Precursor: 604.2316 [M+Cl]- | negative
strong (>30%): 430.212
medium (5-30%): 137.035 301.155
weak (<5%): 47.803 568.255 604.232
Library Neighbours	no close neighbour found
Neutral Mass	569.2638
Formula	C32H35N5O5
Fragments	568.255 C32H34N5O5-, 301.155 C17H21N2O3-, 137.035 C6H5N2O2-
Smiles	COc1ccc(C2(CNC(=O)C(Cc3c[nH]c4ccccc34)NC(=O)Nc3ccc([N+](=O)[O-])cc3)CCCCC2)cc1
Name	ML-18
Instrument	Orbitrap ID-X
Collision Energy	20% (normalized)
